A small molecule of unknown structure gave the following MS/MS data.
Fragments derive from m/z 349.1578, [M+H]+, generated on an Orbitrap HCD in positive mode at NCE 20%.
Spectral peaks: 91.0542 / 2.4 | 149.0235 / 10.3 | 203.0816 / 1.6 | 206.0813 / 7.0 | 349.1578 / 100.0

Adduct [M+H]+ -> M = 349.1578 - 1.0073 = 348.1505 Da
Elemental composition C18H24N2O3S (-0.7 ppm, RDBE 8), picked from 35 formulas within 5 ppm.
Top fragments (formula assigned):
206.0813 C11H12NO3+, loss of C7H13NS
149.0235 C8H5O3+, loss of C10H20N2S
Product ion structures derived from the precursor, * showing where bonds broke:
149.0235 *C(=O)c1ccc2c(c1)OCO2
Best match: O=C(c1ccc2c(c1)OCO2)N1CCCN(C2CCSCC2)CC1 [C18H24N2O3S]
